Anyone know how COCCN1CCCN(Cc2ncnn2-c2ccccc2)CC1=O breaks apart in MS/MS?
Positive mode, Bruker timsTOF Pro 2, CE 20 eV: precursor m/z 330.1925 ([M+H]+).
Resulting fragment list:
large [over 30%]: 102.0920 [C5H12NO+] 157.1344 [C8H17N2O+] 302.1986 [C16H24N5O+] 330.1930 [C17H24N5O2+] | medium [5 to 30%]: 114.0921 [C6H12NO+] 185.1290 [C9H17N2O2+] 201.1144 [C11H13N4+] 215.1300 [C12H15N4+] | small [up to 5%]: 128.1076 [C7H14NO+] 189.1141 [C10H13N4+]
